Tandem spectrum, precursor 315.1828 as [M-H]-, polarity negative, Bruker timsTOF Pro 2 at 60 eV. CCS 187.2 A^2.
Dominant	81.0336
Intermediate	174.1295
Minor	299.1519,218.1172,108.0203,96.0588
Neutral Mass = 316.1899
Precursor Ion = C17H23N4O2-
Fragments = 218.1172 C13H16NO2-, 174.1295 C12H16N-
Formula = C17H24N4O2
Rdbe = 8
Smiles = Cn1ccc(NC(=O)CNC(=O)C23CC4CC(CC(C4)C2)C3)n1
